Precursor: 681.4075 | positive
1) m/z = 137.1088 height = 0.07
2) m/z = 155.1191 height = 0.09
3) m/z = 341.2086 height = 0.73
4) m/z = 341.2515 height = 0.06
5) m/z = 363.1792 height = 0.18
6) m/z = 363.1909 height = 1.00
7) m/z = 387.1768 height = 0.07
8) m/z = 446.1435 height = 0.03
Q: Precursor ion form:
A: [2M+H]+
Q: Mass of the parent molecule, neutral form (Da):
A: 340.2012
Q: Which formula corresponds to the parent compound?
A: C18H24N6O
Q: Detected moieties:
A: amide, pyridine, pyrazole
Q: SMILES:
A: CC(C)C(NC(=O)c1cnc2c(cnn2C(C)C)c1)c1cnn(C)c1
Q: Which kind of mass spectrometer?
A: Bruker timsTOF Pro 2
Q: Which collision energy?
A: 20 eV
Q: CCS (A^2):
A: 263.2
